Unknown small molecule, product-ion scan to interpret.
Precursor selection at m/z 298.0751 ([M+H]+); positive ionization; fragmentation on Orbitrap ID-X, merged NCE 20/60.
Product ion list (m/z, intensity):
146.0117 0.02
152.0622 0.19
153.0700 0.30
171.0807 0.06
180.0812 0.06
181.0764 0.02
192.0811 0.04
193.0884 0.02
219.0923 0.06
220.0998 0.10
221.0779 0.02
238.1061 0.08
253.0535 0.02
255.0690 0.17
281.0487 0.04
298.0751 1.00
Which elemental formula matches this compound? C16H12ClN3O. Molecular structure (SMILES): Nc1nc(=O)n(-c2cccc(-c3ccccc3)c2)cc1Cl.
